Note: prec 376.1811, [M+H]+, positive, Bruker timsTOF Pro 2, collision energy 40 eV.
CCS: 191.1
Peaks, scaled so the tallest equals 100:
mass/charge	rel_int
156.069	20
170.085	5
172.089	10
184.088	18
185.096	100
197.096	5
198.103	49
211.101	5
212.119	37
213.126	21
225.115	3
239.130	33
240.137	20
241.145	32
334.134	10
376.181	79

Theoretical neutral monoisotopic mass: 375.1729. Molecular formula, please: C18H25N5O2S. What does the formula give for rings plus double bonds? 9. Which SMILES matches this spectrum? CC(C)N(C)S(=O)(=O)N1CCN(c2ccnc(-c3ccccc3)n2)CC1.
